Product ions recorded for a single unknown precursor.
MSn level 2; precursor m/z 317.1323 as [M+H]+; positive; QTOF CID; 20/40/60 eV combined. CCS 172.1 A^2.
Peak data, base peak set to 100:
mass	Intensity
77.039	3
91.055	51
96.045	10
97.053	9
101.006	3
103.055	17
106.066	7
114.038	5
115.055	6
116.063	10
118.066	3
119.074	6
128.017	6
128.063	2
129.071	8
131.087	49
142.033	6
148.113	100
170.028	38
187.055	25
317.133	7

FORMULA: C17H20N2O2S
SMILES: Cc1cc(CSCC(=O)NCC2(c3ccccc3)CC2)on1
